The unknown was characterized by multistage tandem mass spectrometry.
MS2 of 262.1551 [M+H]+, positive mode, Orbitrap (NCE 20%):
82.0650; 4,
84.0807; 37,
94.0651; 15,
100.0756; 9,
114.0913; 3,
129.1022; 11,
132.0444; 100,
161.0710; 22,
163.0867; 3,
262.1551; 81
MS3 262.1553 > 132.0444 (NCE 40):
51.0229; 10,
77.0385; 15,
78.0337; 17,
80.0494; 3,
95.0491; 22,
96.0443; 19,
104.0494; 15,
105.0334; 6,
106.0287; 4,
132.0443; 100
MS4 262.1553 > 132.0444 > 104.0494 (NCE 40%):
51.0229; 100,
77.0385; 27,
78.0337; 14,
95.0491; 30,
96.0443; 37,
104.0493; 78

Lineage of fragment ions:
C14H20N3O2+ -(C6H14N2O)-> C8H6NO+ -(CO)-> C7H6N+
Question: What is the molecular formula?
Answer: C14H19N3O2
Question: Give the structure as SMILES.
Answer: C1N(C)CCC1(O)CNCc1cc2cnccc2o1
